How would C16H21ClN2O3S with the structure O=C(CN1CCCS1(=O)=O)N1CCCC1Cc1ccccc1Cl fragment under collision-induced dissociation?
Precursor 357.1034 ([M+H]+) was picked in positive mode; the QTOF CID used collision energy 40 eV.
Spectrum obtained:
tall, >30%	134.0275 [C4H8NO2S+]
medium, 5-30%	125.0154 [C7H6Cl+] 70.0655 [C4H8N+]
Ion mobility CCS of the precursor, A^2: 173.6
